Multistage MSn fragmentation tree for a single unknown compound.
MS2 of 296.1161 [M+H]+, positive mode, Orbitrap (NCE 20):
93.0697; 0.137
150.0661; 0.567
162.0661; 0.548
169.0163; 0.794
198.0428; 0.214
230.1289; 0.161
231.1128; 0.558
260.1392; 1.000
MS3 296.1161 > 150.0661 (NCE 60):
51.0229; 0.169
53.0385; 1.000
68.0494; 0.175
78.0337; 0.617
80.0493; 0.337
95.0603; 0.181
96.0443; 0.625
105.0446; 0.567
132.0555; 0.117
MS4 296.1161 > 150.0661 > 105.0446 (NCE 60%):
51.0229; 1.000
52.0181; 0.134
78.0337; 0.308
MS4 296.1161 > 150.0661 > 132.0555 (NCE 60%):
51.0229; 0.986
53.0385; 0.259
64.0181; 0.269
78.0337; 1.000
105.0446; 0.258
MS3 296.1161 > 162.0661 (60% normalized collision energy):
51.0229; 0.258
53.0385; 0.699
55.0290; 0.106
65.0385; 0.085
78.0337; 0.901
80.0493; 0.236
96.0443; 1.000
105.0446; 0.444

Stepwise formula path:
C14H19ClN3O2+ -(C7H11ClO)-> C7H8N3O+ -(CH3NO)-> C6H5N2+
C14H19ClN3O2+ -(C7H11ClO)-> C7H8N3O+ -(H2O)-> C7H6N3+
C14H19ClN3O2+ -(C6H11ClO)-> C8H8N3O+
State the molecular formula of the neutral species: C14H18ClN3O2
Output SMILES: Cc1c(Cl)cncc1NC(=O)N1CCC12CCOCC2
